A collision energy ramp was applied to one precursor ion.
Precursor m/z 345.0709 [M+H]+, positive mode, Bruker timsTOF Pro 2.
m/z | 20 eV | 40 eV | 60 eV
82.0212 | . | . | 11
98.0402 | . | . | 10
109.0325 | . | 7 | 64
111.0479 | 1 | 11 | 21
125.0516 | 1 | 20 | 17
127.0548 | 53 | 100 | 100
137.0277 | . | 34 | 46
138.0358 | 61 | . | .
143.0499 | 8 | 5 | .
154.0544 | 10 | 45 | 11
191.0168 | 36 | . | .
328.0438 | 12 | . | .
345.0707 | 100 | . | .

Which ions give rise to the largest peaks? 328.0438 C17H11FNO3S+, 138.0358 C7H5FNO+, 125.0516 C6H6FN2+. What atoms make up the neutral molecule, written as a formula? C17H13FN2O3S. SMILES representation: NC(=O)c1ccc(NS(=O)(=O)c2cccc3ccccc23)c(F)c1.
